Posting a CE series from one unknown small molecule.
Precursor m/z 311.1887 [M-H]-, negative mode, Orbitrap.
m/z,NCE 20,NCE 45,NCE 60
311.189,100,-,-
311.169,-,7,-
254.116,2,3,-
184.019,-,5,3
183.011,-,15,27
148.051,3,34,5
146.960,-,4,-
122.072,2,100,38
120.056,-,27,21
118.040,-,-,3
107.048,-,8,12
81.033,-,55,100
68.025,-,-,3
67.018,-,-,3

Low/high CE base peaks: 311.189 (C18H23N4O-) / 81.033 (C3H3N3-).
{"fragments": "148.051 C7H6N3O-, 122.072 C6H8N3-, 120.056 C6H6N3-, 107.048 C5H5N3-, 81.033 C3H3N3-", "formula": "C18H24N4O", "smiles": "CC(C)CC(NC(=O)C1CCn2ncnc2C1)c1ccccc1"}
